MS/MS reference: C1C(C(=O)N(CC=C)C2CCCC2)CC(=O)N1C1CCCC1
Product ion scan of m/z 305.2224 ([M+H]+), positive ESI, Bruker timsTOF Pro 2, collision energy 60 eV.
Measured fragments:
<peaks>
140.071/0.171 C7H10NO2+
112.076/0.239 C6H10NO+
98.097/0.873 C6H12N+
94.065/0.257 C6H8N+
84.044/0.518 C4H6NO+
77.039/0.197 C6H5+
71.049/0.336 C4H7O+
69.070/1.000 C5H9+
</peaks>
